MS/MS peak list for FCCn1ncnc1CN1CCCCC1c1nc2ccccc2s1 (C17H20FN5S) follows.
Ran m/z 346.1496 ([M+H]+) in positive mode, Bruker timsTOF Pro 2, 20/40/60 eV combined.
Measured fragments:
Big peaks (over 30%): 96.0815 [C6H10N+],211.1366 [C10H16FN4+] | Mid-size peaks (5 to 30%): 231.0960 [C13H15N2S+],346.1505 [C17H21FN5S+] | Small peaks (up to 5%): 202.0698 [C12H12NS+],214.0695 [C13H12NS+]
CCS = 176.9
